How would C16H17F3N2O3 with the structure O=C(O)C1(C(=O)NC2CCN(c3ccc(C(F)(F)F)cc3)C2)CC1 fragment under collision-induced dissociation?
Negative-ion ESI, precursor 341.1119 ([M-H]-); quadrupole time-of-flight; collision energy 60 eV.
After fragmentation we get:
strong (>30%): 84.047 83.051 124.077
medium (5-30%): 145.026 184.037 124.082
weak (<5%): 160.038 154.047 97.067 108.045 184.041 108.048
Collision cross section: 185.2
